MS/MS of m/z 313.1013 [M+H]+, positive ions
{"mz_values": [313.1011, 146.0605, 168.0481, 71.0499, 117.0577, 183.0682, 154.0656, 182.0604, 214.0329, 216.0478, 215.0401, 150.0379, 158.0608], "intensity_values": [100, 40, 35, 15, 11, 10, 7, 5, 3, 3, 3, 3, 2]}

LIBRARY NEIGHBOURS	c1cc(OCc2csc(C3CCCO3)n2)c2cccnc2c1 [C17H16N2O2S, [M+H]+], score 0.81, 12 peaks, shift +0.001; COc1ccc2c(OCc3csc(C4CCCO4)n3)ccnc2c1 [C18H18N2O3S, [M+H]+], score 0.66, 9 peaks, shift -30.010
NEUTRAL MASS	312.0932
FORMULA	C17H16N2O2S
GROUPS	benzene ring; pyridine; thiazole
SMILES	c1cnc2ccc(OCc3csc(C4CCCO4)n3)cc2c1
NAME	6-{[2-(oxolan-2-yl)-1,3-thiazol-4-yl]methoxy}quinoline
INSTRUMENT	Bruker timsTOF Pro 2
COLLISION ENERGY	stepped 20/40/60 eV
CCS	175.2
